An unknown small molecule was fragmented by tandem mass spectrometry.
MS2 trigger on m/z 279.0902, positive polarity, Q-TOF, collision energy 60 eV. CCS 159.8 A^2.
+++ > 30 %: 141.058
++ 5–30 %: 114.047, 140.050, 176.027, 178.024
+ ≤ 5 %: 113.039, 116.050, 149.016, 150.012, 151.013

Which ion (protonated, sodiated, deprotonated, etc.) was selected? [M+H]+. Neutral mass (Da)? 278.0822. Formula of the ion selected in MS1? C14H16ClN2O2+. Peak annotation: 176.027 C10H7ClN+, 141.058 C10H7N+, 140.050 C10H6N+. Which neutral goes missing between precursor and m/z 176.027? C4H9NO2. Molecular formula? C14H15ClN2O2. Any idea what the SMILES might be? OC1CN(Cc2cc(Cl)cc3cccnc23)CC1O.
